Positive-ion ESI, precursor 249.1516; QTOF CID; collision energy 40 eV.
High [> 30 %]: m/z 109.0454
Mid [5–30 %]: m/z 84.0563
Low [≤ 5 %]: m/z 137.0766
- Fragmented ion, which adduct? [M+H]+
- Neutral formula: C13H17FN4
- Can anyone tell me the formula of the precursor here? C13H18FN4+
- Are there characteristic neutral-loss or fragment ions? 109.0454 = fluorobenzyl
- RDB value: 7
- Substructures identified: secondary amine, benzene ring, aryl fluoride
- Proposed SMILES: CC(Cc1ccccc1F)NCc1ncnn1C
